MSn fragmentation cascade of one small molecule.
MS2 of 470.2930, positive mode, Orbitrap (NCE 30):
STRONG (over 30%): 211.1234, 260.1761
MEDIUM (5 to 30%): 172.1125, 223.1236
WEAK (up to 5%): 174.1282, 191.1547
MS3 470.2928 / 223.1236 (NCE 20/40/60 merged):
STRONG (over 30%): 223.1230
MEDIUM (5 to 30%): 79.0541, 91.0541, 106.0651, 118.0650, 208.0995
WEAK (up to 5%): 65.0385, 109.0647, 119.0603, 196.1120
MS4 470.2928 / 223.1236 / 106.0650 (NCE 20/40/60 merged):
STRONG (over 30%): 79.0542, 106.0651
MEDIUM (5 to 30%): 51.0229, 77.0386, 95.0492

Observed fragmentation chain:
C29H36N5O+, minus C14H21N3O gives C15H15N2+, minus C8H7N gives C7H8N+
Q: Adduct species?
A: [M+H]+
Q: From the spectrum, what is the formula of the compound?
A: C29H35N5O
Q: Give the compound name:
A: N-(1-BENZYLPIPERIDIN-4-YL)-2-{4-[1-(4-METHYLPHENYL)-1H-PYRAZOL-4-YL]-1,2,3,6-TETRAHYDROPYRIDIN-1-YL}ACETAMIDE
Q: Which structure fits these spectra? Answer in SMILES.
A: c1cccc(CN2CCC(NC(=O)CN3CC=C(c4cnn(-c5ccc(C)cc5)c4)CC3)CC2)c1
